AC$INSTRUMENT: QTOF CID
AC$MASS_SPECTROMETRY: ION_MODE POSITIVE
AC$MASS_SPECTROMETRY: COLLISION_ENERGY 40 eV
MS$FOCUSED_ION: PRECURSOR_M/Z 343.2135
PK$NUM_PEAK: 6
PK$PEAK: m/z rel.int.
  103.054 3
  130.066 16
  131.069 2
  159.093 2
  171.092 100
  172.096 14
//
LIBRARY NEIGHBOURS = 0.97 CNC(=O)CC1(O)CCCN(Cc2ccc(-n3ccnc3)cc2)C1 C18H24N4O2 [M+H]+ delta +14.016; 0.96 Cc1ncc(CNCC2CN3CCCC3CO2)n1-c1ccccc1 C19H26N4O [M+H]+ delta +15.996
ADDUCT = [M+H]+
CANDIDATE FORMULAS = C19H26N4O2 (+1.9 ppm), C18H30O6 (+5.8 ppm), C13H31ClN4O4 (+8.3 ppm); 35 CHNOPSFCl formulas within 10 ppm
FORMULA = C19H26N4O2
FRAGMENTS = 171.092 C11H11N2+
SMILES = CNC(=O)CC1(O)CCCN(Cc2cnc(C)n2-c2ccccc2)C1
